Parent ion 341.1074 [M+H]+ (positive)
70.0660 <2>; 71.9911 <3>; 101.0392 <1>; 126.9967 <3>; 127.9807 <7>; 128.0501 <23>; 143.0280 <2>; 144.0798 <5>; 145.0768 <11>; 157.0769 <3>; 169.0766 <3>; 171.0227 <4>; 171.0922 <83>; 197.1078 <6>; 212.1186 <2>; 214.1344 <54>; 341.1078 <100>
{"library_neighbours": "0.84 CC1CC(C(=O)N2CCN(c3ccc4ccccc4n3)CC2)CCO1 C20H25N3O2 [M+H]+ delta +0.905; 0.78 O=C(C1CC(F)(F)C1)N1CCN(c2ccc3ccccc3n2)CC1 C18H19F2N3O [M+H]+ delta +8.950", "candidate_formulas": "C10H21F4N2O2PS (+1.1 ppm), C17H16N4O2S (+2.1 ppm), C10H16F3N6O2P (-6.8 ppm); 89 CHNOPSFCl formulas within 10 ppm", "formula": "C17H16N4O2S", "precursor_ion": "C17H17N4O2S+", "fragments": "214.1344 C13H16N3+, 171.0922 C11H11N2+, 128.0501 C9H6N+", "smiles": "n1c(N2CCN(C(=O)c3csc(=O)[nH]3)CC2)ccc2ccccc12", "instrument": "Bruker timsTOF Pro 2", "collision_energy": "20/40/60 eV combined", "ccs": "179.2"}
